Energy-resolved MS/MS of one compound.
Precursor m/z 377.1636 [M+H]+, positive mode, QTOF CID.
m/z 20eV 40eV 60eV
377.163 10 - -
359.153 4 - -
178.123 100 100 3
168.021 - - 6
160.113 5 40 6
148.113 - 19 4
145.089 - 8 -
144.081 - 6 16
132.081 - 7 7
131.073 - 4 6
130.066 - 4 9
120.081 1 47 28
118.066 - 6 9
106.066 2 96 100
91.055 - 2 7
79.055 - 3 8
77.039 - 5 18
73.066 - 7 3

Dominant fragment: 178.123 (C11H16NO+) at low energy, 106.066 (C7H8N+) at high energy.
Annotate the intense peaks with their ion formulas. 178.123 C11H16NO+, 160.113 C11H14N+, 148.113 C10H14N+, 144.081 C10H10N+, 120.081 C8H10N+, 106.066 C7H8N+, 77.039 C6H5+. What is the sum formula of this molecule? C20H25ClN2O3. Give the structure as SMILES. CCC(O)CN(CC(=O)Nc1cc(C)c(Cl)cc1OC)c1ccccc1.
